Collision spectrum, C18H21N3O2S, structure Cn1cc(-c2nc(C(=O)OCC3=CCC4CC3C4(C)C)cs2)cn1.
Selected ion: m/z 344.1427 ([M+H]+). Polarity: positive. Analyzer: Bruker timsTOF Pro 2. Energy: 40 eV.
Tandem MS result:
210.0310	87
193.0195	132
192.0241	1000
164.0319	38
164.0269	26
135.1167	78
120.0561	57
107.0866	92
107.0813	26
106.0726	52
93.0702	553
91.0553	106
79.0543	154
79.0503	23
77.0379	63
